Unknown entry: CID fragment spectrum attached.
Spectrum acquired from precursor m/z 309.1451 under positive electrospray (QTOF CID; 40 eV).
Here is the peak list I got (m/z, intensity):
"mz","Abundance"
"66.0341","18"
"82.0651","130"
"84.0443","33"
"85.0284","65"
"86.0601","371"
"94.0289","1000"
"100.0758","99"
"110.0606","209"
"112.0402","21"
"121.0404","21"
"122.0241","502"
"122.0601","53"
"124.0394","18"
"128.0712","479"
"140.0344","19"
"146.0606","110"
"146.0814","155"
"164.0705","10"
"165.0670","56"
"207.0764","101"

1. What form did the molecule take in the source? [M+H]+
2. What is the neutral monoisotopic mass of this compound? 308.1372
3. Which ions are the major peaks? 128.0712 C6H10NO2+, 122.0241 C6H4NO2+, 94.0289 C5H4NO+
4. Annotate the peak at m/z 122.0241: C6H4NO2+
5. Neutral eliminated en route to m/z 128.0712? C9H11NO3
6. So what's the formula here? C15H20N2O5
7. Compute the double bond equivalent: 7
8. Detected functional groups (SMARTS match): carboxylic acid, amide, pyridine, morpholine
9. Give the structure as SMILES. CC(C)Oc1cccnc1C(=O)N1CCOC(CC(=O)O)C1
